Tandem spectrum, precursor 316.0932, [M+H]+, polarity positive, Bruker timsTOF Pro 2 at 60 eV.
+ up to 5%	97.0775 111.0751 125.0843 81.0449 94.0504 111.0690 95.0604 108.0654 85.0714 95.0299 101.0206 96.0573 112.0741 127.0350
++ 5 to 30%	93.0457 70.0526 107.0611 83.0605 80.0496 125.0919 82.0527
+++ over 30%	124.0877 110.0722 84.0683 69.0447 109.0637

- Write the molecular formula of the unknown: C13H15F2N3O2S
- What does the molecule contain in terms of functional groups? aniline nitrogen; sulfonamide; benzene ring; pyrazole; aryl fluoride
- Deduced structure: CCc1nn(C)cc1NS(=O)(=O)c1cc(C)c(F)cc1F
